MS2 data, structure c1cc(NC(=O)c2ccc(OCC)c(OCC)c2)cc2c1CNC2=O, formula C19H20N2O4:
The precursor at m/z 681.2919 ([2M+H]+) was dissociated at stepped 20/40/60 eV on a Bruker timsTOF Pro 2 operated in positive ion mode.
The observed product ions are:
strong (>30%): 341.1504 [C19H21N2O4+]
medium (5-30%): 139.0764 [C8H11O2+] 165.0551 [C9H9O3+] 175.0503 [C9H7N2O2+] 193.0861 [C11H13O3+] 313.1195 [C17H17N2O4+]
weak (<5%): 111.0440 137.0225 285.0881 [C15H13N2O4+]
CCS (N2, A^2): 277.4
